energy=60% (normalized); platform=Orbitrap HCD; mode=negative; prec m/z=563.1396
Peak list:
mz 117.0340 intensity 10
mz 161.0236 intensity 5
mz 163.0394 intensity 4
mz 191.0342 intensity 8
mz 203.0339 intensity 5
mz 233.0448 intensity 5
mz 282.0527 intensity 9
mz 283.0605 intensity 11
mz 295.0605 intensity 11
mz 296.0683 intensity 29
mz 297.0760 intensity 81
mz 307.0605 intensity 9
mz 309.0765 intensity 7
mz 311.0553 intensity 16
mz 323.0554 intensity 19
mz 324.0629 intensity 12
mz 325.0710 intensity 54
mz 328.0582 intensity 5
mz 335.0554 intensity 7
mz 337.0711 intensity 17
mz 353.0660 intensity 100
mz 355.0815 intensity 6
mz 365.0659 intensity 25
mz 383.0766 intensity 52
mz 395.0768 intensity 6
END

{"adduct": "[M-H]-", "neutral_mass": "564.1479", "formula": "C26H28O14", "fragments": "383.0766 C20H15O8-, 365.0659 C20H13O7-, 353.0660 C19H13O7-, 337.0711 C19H13O6-, 325.0710 C18H13O6-, 323.0554 C18H11O6-, 297.0760 C17H13O5-, 296.0683 C17H12O5-", "class": "Flavonoids / Flavonoid glycosides", "np_class": "Shikimates and Phenylpropanoids; Flavonoids; Flavones", "name": "Vicenin-1", "smiles": "O=c1cc(-c2ccc(O)cc2)oc2c(C3OC(CO)C(O)C(O)C3O)c(O)c(C3OCC(O)C(O)C3O)c(O)c12", "reported_from": "Passiflora incarnata, Vicia faba, Vitex polygama, among others"}
